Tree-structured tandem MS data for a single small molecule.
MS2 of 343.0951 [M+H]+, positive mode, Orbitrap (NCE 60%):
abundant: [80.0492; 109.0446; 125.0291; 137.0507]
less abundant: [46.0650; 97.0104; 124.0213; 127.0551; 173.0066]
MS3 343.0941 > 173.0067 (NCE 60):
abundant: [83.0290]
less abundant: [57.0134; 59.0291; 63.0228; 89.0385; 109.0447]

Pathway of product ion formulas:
C15H20FN2O2S2+ -(C8H14N2S)-> C7H6FO2S+
Q: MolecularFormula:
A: C15H19FN2O2S2
Q: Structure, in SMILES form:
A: Cc1cc(S(=O)(=O)NCC(c2ccsc2)N(C)C)ccc1F
